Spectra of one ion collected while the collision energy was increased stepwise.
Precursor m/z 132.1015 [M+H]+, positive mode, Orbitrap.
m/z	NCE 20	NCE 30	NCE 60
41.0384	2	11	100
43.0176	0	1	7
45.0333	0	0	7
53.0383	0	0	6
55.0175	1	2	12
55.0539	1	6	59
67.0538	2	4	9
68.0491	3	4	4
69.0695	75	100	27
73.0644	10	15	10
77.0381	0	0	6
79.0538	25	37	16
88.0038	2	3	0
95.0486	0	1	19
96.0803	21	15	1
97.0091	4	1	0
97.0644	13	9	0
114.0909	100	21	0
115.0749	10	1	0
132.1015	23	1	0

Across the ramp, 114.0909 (C6H12NO+) is the base peak at the low end and 41.0384 (C3H5+) at the high end.
Formula: C6H13NO2
Smiles: C(CCCN)CC(=O)O
Name: 6-aminohexanoic acid
